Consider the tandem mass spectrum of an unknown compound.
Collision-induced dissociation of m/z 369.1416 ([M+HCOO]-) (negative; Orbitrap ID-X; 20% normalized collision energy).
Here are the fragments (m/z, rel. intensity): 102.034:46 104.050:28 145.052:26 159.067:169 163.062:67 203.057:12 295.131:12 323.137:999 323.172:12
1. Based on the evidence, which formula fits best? C15H16N8O
2. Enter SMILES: O=C(Cn1nnc(-c2ccccc2)n1)NC1CCc2ncnn2C1
